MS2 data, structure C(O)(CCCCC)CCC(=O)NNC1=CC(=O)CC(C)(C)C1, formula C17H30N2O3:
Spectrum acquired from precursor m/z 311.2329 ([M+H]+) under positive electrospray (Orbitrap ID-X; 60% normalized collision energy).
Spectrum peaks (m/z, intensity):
# ++ [5 to 30%]
71.0852 [C5H11+], 93.0696 [C7H9+], 140.1069 [C8H14NO+]
# +++ [over 30%]
55.0540 [C4H7+], 68.0128 [C3H2NO+], 69.0696 [C5H9+], 83.0488 [C5H7O+], 155.1178 [C8H15N2O+]
